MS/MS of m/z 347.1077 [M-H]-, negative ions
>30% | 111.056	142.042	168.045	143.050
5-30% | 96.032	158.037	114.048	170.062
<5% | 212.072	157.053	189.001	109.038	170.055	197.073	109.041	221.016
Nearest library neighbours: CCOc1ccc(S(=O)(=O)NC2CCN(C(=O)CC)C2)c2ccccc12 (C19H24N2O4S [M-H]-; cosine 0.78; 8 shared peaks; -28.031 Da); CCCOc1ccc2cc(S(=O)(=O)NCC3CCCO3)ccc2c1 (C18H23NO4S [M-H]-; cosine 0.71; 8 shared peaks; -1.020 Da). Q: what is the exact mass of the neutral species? 348.1144. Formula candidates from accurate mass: C17H20N2O4S (+1.7 ppm), C11H21N6O3PS (+4.7 ppm), C17H23ClF2OS (+6.8 ppm), C8H19F3N8S2 (+6.8 ppm); 92 CHNOPSFCl formulas within 10 ppm. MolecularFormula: C17H20N2O4S. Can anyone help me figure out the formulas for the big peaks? 189.001 C10H5O2S-, 143.050 C10H7O-, 142.042 C10H6O-, 114.048 C9H6-, 111.056 C5H7N2O-. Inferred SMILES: CCOc1ccc(S(=O)(=O)NC2CC(=O)N(C)C2)c2ccccc12. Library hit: 4-ethoxy-N-(1-methyl-5-oxopyrrolidin-3-yl)naphthalene-1-sulfonamide. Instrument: Bruker timsTOF Pro 2. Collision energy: 60 eV. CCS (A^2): 185.3.
